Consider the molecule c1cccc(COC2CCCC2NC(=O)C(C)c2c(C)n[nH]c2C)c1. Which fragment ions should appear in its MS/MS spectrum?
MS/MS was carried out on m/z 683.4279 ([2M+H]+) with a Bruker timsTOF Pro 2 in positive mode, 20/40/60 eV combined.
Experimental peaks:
strong (>30%): 342.218 [C20H28N3O2+]
medium (5-30%): 91.055 [C7H7+] 123.093 [C7H11N2+] 234.161 [C13H20N3O+]
weak (<5%): 213.141
